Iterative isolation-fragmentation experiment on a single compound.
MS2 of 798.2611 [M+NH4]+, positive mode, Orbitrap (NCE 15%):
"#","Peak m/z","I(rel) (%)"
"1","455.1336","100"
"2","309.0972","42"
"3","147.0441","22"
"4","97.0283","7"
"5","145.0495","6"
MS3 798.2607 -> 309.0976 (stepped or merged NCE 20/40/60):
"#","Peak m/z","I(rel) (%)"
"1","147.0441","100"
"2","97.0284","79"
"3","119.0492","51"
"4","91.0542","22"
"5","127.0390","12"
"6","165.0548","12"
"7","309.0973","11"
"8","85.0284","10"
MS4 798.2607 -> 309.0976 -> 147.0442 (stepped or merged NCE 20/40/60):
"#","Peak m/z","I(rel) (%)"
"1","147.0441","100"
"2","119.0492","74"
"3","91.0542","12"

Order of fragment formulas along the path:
C39H44NO17+ -(C24H27NO10)-> C15H17O7+ -(C6H10O5)-> C9H7O2+
Question: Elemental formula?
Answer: C39H40O17
Question: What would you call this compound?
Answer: Myricadenin A
Question: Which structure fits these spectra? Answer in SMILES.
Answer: O=C(C=Cc1ccc(O)cc1)OCC1OC(OC2(CO)OC(CO)C(OC(=O)C=Cc3ccc(O)cc3)C2O)C(OC(=O)C=Cc2ccc(O)cc2)C(O)C1O
